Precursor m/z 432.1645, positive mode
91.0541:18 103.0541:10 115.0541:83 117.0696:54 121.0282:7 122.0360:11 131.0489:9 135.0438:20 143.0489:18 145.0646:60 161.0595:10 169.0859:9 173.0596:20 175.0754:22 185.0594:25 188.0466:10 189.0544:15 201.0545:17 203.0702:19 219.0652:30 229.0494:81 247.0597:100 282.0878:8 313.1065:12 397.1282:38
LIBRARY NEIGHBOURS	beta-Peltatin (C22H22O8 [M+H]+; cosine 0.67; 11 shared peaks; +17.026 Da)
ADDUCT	[M+NH4]+
FORMULA	C22H22O8
DIAGNOSTIC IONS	91.0541 = benzyl/tropylium
CLASS	Podophyllotoxins
NP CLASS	Shikimates and Phenylpropanoids > Lignans > Arylnaphthalene and aryltetralin lignans
SMILES	COc1cc(C2c3cc4c(cc3C(O)C3COC(=O)C23)OCO4)cc(OC)c1OC
NAME	podophyllotoxin
REPORTED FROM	Sinopodophyllum hexandrum, Podophyllum peltatum, Dysosma pleiantha, Linum flavum and others
INSTRUMENT	Orbitrap ID-X, MSn scans merged into one pseudo-MS2
COLLISION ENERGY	stepped or merged NCE 15/20/40/60
